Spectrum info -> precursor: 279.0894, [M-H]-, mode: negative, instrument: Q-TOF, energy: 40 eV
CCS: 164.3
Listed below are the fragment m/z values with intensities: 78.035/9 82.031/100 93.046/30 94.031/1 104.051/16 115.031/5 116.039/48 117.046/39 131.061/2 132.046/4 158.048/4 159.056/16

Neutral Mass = 280.0960
Candidate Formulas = C8H17F4N2O2P (+1.1 ppm), C9H18Cl2N6 (-1.2 ppm), C15H12N4O2 (+2.3 ppm), C15H20OS2 (+4.0 ppm), C6H15F3N4O5 (-9.9 ppm); 29 CHNOPSFCl formulas within 10 ppm
Formula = C15H12N4O2
Smiles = O=C(Nc1ccncc1)c1c(-c2ccncc2)noc1C
Name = 5-methyl-N,3-bis(pyridin-4-yl)-1,2-oxazole-4-carboxamide
